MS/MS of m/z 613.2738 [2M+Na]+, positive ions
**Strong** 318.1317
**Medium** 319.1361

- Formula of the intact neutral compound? C15H21NO5
- MS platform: Bruker timsTOF Pro 2
- CE: 20 eV
- CCS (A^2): 244.1
